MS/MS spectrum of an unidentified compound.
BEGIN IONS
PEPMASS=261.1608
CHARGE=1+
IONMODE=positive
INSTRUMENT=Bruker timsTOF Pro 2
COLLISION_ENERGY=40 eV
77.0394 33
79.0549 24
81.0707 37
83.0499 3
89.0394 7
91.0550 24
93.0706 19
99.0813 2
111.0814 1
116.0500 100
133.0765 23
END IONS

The [M+H]+ assignment implies a neutral mass of 261.1608 - 1.0073 = 260.1535 Da.
For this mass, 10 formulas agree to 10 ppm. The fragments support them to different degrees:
C12H21FN2O3 -0.4 ppm, 55%
C8H20N8S +1.4 ppm, 50%
C15H20N2O2 +4.0 ppm, 100%
C10H18F2N6 -9.9 ppm, 50%
C8H17FN8O +9.9 ppm, 55%
best_formula=C15H20N2O2 ppm_error=+4.0 rdbe=7
What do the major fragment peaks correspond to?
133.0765 C8H9N2+, loss of C7H12O2
116.0500 C8H6N+, loss of C7H15NO2
93.0706 C7H9+, loss of C8H12N2O2
91.0550 C7H7+, loss of C8H14N2O2; benzyl/tropylium
81.0707 C6H9+, loss of C9H12N2O2
79.0549 C6H7+, loss of C9H14N2O2
77.0394 C6H5+, loss of C9H16N2O2; phenyl
Putative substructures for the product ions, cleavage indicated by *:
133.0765 *NCc1cccc(C#N)c1
116.0500 *Cc1cccc(C#N)c1
93.0706 *Cc1cccc(*)c1
91.0550 *Cc1cccc(*)c1
Annotated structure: 3-({[4-(2-hydroxyethyl)oxan-4-yl]amino}methyl)benzonitrile (C15H20N2O2), O1CCC(CCO)(NCc2cccc(C#N)c2)CC1
